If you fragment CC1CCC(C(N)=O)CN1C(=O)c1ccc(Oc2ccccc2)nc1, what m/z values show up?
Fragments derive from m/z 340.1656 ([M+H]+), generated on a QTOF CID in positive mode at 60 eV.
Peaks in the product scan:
WEAK: m/z 127.055
MEDIUM: m/z 95.013, 122.024, 130.066, 140.050, 141.058
STRONG: m/z 77.039, 104.050, 115.055, 142.066, 170.061, 198.056
Collision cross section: 184.2
